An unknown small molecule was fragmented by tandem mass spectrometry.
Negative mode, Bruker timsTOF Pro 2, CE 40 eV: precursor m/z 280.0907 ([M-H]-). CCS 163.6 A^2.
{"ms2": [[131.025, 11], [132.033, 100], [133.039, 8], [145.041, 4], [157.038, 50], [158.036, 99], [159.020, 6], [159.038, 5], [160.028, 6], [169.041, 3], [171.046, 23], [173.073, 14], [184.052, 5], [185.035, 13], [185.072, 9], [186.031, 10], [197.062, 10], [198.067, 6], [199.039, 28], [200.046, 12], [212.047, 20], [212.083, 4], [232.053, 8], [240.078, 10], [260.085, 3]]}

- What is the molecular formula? C13H13F2N3O2
- Substructure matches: amide, benzene ring, imidazole
- What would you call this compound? N-cyclopropyl-N-(2,2-difluoroethyl)-2-oxo-2,3-dihydro-1H-1,3-benzodiazole-5-carboxamide
- Deduced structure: O=C(c1ccc2[nH]c(=O)[nH]c2c1)N(CC(F)F)C1CC1
